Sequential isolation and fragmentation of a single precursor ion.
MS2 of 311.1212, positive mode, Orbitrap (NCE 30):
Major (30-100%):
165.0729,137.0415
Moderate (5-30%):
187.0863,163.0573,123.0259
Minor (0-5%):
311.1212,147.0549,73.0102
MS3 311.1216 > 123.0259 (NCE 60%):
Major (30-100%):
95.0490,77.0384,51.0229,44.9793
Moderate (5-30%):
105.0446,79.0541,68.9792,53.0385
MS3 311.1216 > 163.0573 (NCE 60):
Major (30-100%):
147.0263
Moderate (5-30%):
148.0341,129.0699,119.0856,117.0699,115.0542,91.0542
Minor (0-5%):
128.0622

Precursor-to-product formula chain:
C18H19N2OS+ -(C11H12N2O)-> C7H7S+
C18H19N2OS+ -(C8H8N2O)-> C10H11S+
What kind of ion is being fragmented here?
[M+H]+
What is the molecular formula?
C18H18N2OS
Library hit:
3-{3-[(4-methylphenyl)sulfanyl]propyl}-4(3H)-quinazolinone
Candidate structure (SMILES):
n1(CCCSc2ccc(C)cc2)cnc2ccccc2c1=O
